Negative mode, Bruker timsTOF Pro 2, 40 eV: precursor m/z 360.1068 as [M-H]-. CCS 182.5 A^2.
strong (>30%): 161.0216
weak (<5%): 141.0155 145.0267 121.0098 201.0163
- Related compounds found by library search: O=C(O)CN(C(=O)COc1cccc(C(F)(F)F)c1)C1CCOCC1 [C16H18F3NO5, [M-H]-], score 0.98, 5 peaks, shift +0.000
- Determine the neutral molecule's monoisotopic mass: 361.1137
- So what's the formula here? C16H18F3NO5
- Inferred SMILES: O1CCC(N(CC(=O)O)C(=O)COc2ccc(C(F)(F)F)cc2)CC1
